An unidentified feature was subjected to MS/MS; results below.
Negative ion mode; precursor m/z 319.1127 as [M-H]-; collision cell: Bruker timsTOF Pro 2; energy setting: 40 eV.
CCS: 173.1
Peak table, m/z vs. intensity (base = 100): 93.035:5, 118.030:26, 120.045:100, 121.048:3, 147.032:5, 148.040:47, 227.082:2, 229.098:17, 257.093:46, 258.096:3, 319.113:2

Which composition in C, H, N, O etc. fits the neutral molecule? C16H20N2O3S
Compound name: N-[2-(ethylsulfanyl)cyclopentyl]-3-oxo-3,4-dihydro-2H-1,4-benzoxazine-5-carboxamide
2D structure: CCSC1CCCC1NC(=O)c1cccc2c1NC(=O)CO2
